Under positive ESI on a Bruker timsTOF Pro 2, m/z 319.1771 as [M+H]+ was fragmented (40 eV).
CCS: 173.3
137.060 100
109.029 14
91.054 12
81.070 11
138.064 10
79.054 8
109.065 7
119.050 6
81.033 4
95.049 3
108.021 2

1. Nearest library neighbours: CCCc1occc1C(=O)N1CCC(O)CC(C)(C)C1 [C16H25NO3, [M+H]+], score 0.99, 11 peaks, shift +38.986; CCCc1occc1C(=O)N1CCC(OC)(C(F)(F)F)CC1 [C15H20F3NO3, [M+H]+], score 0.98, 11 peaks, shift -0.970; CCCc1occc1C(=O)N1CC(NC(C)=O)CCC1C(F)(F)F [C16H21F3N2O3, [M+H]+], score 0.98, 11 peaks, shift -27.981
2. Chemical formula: C16H22N4O3
3. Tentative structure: n1nn(C)cc1C1CN(C(=O)c2ccoc2CCC)CC1OC
